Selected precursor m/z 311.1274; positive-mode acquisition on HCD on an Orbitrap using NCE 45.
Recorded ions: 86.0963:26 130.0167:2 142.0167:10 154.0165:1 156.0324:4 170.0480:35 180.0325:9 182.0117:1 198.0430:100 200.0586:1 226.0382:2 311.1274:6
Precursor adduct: [M+H]+
Monoisotopic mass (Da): 310.1197
Formula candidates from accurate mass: C14H19ClN4O2 (+1.5 ppm), C11H20ClFN4O3 (-2.2 ppm), C12H20F6S (+3.7 ppm); 24 CHNOPSFCl formulas within 5 ppm
State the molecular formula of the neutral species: C14H19ClN4O2
Deduced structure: O=C(C1CN(c2ncc(Cl)cn2)CCO1)N1CCCCC1
